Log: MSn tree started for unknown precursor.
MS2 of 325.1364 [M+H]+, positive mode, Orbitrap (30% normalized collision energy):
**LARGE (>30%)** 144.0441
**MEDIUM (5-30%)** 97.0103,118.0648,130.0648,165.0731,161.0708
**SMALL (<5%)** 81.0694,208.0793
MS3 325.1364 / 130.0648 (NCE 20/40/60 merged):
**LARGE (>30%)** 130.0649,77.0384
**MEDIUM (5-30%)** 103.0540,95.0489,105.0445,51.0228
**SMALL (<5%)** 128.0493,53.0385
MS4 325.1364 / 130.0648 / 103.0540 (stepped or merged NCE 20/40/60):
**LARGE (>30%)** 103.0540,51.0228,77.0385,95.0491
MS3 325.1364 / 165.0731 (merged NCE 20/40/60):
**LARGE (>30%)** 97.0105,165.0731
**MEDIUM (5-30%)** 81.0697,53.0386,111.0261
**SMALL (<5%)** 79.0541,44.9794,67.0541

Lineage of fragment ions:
C19H21N2OS+, minus C9H8N2O gives C10H13S+
Formula	C19H20N2OS
Smiles	O=C(NCC1(c2ccsc2)CCCC1)c1cc2ccccc2[nH]1
